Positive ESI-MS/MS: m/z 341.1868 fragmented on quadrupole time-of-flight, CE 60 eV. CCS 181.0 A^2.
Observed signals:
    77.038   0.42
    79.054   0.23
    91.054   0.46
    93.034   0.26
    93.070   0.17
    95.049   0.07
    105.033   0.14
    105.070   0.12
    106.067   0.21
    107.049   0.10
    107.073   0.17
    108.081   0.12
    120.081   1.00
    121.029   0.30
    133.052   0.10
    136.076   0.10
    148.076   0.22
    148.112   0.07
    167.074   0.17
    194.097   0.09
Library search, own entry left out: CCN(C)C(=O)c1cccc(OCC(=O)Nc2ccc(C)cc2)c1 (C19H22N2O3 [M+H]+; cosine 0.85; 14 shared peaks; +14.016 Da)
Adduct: [M+H]+
Determine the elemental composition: C20H24N2O3
Can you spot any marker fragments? 105.033 = benzoyl; 77.038 = phenyl
Compound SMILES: CNC(=O)c1cccc(OCC(=O)N(c2ccccc2C)C(C)C)c1
